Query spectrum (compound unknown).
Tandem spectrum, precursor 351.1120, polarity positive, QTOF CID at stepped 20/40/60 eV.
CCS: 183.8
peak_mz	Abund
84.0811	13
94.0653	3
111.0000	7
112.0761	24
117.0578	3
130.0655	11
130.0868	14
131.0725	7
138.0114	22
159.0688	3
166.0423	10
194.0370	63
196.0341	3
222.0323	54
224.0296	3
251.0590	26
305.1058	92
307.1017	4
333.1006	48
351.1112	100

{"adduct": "[M+H]+", "formula": "C17H19ClN2O4", "smiles": "O=C(O)C1CCN(C(=O)C2CCN(c3ccc(Cl)cc3)C2=O)CC1"}
